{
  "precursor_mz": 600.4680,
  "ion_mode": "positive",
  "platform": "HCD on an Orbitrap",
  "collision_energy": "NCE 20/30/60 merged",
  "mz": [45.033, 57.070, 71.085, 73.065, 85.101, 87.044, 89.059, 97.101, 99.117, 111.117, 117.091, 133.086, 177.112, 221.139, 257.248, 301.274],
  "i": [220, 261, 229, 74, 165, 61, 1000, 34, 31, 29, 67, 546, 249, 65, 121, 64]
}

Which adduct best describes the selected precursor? [M+NH4]+
Which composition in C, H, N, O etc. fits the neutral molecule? C30H62O10
Fragment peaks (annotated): 177.112 C8H17O4+; 133.086 C6H13O3+; 89.059 C4H9O2+; 71.085 C5H11+; 57.070 C4H9+
Identify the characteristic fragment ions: 57.070 = butyl cation
Anyone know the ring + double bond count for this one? 0
Chemical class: Organooxygen compounds / Ethers
Please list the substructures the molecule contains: alcohol, long alkyl chain
What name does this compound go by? Polidocanol
Which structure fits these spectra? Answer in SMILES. CCCCCCCCCCCCOCCOCCOCCOCCOCCOCCOCCOCCOCCO
